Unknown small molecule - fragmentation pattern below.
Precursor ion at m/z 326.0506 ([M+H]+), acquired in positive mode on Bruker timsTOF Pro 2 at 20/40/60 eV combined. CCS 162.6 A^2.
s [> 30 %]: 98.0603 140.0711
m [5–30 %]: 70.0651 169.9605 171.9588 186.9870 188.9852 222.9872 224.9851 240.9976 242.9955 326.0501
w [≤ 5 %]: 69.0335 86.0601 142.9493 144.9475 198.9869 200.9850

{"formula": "C13H16BrN3O2", "smiles": "Cc1nc(NC(=O)CCN2CCCC2=O)ccc1Br"}
